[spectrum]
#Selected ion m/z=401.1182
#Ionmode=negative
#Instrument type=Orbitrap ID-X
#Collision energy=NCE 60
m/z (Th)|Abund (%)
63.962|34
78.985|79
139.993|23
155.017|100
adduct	[M-H]-
candidate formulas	C28H18O3 (-0.3 ppm), C20H22N2O5S (+1.3 ppm), C22H24Cl2N2O (-2.7 ppm), C11H27N6O4PS2 (-4.5 ppm), C12H18F4N6O5 (-5.0 ppm); 85 CHNOPSFCl formulas within 5 ppm
formula	C20H22N2O5S
rdbe	11
smiles	COc1ccc(S(C)(=O)=O)cc1C(=O)NC1CCN(Cc2ccccc2)C1=O
